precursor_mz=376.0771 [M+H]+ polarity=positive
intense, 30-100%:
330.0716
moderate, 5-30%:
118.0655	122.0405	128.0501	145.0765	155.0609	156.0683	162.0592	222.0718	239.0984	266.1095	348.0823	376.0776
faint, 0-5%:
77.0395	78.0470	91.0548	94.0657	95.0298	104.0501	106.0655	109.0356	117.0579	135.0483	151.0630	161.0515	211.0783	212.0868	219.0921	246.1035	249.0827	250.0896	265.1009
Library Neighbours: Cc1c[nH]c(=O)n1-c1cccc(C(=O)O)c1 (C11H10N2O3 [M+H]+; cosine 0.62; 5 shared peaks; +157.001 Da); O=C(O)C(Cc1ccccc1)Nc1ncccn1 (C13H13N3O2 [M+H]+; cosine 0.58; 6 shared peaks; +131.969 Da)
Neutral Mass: 375.0689
Formula: C17H14FN3O4S
Smiles: O=C(O)Cc1cccc(NS(=O)(=O)c2cnn(-c3ccccc3F)c2)c1
Instrument: Bruker timsTOF Pro 2
Collision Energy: 20/40/60 eV combined
Ccs: 179.3
